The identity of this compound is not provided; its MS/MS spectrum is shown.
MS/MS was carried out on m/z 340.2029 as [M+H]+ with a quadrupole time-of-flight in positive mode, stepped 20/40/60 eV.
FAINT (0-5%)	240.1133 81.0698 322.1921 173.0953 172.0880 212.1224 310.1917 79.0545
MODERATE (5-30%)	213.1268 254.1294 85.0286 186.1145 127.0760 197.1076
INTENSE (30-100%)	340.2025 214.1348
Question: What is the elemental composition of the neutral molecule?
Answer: C20H25N3O2
Question: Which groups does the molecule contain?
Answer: amide, benzene ring, imidazole
Question: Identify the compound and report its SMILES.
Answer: O=C(CCC1CCCO1)Nc1cccc(-c2cn3c(n2)CCCC3)c1
